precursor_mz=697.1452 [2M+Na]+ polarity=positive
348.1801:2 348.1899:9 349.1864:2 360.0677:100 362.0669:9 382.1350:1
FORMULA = C16H16FNO4S
INSTRUMENT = Bruker timsTOF Pro 2
COLLISION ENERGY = 40 eV
CCS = 265.0
